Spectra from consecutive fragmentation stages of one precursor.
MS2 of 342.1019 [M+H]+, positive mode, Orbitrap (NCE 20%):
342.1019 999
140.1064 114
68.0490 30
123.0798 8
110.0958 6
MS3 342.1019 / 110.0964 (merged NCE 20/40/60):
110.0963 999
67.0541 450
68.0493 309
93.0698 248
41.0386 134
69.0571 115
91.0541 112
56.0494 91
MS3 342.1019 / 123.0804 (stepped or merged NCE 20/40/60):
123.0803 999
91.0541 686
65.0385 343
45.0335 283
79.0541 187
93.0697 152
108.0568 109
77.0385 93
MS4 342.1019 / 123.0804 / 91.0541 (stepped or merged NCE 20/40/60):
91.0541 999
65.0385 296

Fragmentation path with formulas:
C17H22Cl2NO2+, minus C10H10Cl2O2 gives C7H12N+
C17H22Cl2NO2+, minus C9H11Cl2NO gives C8H11O+, minus CH4O gives C7H7+
Formula: C17H21Cl2NO2
What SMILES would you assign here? COC1CC2CCC(C1)N2C(=O)CCc1ccc(Cl)c(Cl)c1
